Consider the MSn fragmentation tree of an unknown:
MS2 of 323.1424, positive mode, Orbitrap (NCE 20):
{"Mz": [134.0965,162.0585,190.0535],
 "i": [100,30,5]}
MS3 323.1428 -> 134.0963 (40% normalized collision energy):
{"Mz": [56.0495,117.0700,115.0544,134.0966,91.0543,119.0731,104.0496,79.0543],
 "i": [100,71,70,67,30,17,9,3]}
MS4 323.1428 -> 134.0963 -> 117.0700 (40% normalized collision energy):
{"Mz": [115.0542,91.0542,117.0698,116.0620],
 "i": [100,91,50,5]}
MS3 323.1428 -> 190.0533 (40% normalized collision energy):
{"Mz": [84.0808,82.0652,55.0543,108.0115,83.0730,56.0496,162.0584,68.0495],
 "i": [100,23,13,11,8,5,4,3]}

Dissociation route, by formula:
C16H23N2O3S+ -(C7H11NO3S)-> C9H12N+ -(H3N)-> C9H9+
C16H23N2O3S+ -(C9H11N)-> C7H12NO3S+
What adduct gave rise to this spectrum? [M+H]+. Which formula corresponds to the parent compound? C16H22N2O3S. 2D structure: CS(=O)(=O)N1CCC(C(=O)NC2(c3ccccc3)CC2)CC1.
